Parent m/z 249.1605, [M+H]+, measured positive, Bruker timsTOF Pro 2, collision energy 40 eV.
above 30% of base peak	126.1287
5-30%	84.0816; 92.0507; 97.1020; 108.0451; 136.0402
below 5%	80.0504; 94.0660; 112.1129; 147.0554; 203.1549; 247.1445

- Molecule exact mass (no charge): 248.1525
- State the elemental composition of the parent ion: C14H21N2O2+
- The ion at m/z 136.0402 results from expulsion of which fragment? C7H15N
- Chemical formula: C14H20N2O2
- IHD? 6
- Proposed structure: CC1CC(C)(C)CN1Cc1ncccc1C(=O)O
